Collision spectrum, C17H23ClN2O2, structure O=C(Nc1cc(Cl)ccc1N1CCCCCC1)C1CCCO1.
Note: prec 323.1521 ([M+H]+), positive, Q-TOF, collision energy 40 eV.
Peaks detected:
HIGH (>30%): 71.0501 [C4H7O+] 221.0847 [C12H14ClN2+] 223.1003 [C12H16ClN2+] 225.1161 [C12H18ClN2+]
MID (5-30%): 155.0379 [C7H8ClN2+] 166.0294 179.0376 [C9H8ClN2+] 187.1239 [C12H15N2+] 188.1311 [C12H16N2+] 234.0925 305.1420 [C17H22ClN2O+] 323.1528 [C17H24ClN2O2+]
